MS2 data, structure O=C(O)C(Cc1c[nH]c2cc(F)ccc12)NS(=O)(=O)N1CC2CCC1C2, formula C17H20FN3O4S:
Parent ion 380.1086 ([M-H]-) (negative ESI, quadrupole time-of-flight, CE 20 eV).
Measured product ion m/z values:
dominant at m/z 175.0680, 283.0195, 380.1083.
intermediate at m/z 173.0519, 239.0287, 255.0237.
minor at m/z 212.0194, 335.0505.
Collision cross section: 200.0
